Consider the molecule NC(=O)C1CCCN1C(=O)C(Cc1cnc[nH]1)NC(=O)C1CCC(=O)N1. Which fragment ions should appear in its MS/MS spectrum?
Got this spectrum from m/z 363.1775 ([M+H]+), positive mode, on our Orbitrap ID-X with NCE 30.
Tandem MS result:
S [over 30%]: 115.0865 [C5H11N2O+] 221.1033 [C10H13N4O2+] 249.0981 [C11H13N4O3+]
M [5 to 30%]: 70.0650 [C4H8N+] 110.0712 [C5H8N3+] 176.0819 [C9H10N3O+] 166.0612 [C7H8N3O2+] 204.0768 [C10H10N3O2+]
W [up to 5%]: 194.0964 263.1137 [C12H15N4O3+] 91.0541 363.1770 [C16H23N6O4+]
